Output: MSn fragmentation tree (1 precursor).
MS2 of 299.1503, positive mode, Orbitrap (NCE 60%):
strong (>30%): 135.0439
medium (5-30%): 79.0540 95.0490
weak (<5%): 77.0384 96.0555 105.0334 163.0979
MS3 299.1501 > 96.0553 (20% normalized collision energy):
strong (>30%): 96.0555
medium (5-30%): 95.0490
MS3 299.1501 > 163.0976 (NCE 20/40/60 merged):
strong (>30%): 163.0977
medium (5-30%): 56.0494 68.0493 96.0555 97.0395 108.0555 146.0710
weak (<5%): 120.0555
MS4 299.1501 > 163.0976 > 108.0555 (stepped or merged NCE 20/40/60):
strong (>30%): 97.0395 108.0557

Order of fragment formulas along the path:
C16H19N4O2+ -(C12H13NO2)-> C4H6N3+
C16H19N4O2+ -(C8H8O2)-> C8H11N4+ -(C3H5N)-> C5H6N3+
Question: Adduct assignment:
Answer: [M+H]+
Question: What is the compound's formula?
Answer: C16H18N4O2
Question: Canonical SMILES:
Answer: c1cnc(N2CCN(Cc3ccc4c(c3)OCO4)CC2)nc1
Question: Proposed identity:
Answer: piribedil
